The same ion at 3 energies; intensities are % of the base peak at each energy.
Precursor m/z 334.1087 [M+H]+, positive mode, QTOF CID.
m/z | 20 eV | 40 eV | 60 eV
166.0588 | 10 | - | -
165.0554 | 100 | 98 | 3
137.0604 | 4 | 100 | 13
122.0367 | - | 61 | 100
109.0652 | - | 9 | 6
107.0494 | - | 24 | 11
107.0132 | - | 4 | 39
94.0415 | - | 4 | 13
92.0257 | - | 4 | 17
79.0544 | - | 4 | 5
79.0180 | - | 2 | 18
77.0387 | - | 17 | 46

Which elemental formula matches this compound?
C17H16FNO5
In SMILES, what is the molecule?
COc1cc(OC)cc(C(=O)NC(C(=O)O)c2ccccc2F)c1
